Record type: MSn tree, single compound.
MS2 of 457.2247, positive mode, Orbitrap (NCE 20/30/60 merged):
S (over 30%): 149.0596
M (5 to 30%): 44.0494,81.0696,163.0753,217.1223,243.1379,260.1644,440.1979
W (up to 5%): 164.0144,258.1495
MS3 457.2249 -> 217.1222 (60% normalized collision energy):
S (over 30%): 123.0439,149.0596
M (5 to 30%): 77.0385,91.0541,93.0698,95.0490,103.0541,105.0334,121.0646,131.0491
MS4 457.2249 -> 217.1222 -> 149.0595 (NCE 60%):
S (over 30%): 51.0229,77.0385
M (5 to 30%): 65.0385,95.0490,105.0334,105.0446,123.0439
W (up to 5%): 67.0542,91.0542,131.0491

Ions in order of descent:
C24H30FN4O4+ -(C10H13FN4O2)-> C14H17O2+ -(C5H8)-> C9H9O2+
adduct: [M+NH4]+
formula: C24H26FN3O4
smiles: CC1c2cc3c(cc2C2(CCCC2)CN1C(=O)Nc1ccc(F)c(C(N)=O)c1)OCCO3
